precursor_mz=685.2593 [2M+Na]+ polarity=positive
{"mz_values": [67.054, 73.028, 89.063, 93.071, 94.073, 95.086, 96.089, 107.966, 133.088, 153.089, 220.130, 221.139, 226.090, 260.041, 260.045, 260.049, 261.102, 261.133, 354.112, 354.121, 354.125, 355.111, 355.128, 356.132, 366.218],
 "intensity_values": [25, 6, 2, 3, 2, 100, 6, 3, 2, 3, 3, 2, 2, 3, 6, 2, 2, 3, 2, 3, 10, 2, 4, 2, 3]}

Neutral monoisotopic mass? 331.1354. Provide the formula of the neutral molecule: C17H21N3O2S. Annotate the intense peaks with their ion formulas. 95.086 C7H11+; 93.071 C7H9+; 67.054 C5H7+. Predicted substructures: sulfonamide, benzene ring, pyrazole. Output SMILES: C(C1CC1)(C1CC1)N(C)S(=O)(=O)c1cnn(-c2ccccc2)c1. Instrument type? Bruker timsTOF Pro 2. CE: 60 eV. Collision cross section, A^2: 268.1.
